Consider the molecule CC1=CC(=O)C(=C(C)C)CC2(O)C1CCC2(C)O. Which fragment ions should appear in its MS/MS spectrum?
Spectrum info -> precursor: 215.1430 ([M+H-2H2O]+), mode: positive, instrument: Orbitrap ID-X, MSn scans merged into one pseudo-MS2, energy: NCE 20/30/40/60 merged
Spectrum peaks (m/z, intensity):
145.1010 100 C11H13+
215.1429 72 C15H19O+
105.0697 35 C8H9+
187.1479 34 C14H19+
173.0960 28 C12H13O+
115.0541 21 C9H7+
152.0619 20 C12H8+
130.0775 17 C10H10+
129.0697 16 C10H9+
128.0618 14 C10H8+
157.1008 11 C12H13+
167.0854 11 C13H11+
142.0773 11 C11H10+
91.0540 10 C7H7+
158.0723 10 C11H10O+
117.0697 9 C9H9+
